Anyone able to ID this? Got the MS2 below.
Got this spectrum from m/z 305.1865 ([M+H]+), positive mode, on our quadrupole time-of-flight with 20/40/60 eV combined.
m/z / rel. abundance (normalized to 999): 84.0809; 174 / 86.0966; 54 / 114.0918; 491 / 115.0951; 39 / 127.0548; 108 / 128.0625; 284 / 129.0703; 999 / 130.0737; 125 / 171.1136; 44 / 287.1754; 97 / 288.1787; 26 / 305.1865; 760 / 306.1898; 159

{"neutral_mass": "304.1787", "fragments": "129.0703 C10H9+, 128.0625 C10H8+, 127.0548 C10H7+, 114.0918 C6H12NO+, 84.0809 C5H10N+", "formula": "C17H24N2O3", "smiles": "CCN1CCOC(C(=O)NCC2(O)Cc3ccccc3C2)C1"}
